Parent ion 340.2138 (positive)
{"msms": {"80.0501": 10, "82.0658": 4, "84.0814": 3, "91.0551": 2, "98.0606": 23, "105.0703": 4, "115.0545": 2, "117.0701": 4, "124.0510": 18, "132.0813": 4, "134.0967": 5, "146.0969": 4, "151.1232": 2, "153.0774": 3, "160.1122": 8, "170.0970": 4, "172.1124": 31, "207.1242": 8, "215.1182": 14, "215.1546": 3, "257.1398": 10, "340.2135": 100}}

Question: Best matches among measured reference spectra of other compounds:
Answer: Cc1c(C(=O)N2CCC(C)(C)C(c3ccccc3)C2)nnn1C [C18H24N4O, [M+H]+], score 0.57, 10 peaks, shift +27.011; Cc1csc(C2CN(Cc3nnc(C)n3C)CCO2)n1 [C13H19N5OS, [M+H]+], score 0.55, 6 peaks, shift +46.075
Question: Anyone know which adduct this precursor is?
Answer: [M+H]+
Question: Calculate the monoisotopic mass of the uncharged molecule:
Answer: 339.2059
Question: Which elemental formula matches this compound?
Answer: C19H25N5O
Question: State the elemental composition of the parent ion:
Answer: C19H26N5O+
Question: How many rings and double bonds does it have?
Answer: 10
Question: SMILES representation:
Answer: CCn1cc(C(=O)N2CCC(N3CCc4ccccc4C3)CC2)nn1
Question: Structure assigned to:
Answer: 2-[1-(1-ethyl-1H-1,2,3-triazole-4-carbonyl)piperidin-4-yl]-1,2,3,4-tetrahydroisoquinoline
Question: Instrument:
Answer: Bruker timsTOF Pro 2
Question: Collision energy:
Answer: 20/40/60 eV combined
Question: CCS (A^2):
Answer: 177.1
